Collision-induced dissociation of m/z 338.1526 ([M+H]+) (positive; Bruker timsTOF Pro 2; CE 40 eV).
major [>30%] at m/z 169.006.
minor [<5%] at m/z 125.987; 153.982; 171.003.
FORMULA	C18H24ClNO3
SMILES	COc1cccc(Cl)c1C(=O)N1CCCC1C1CCCCC1O
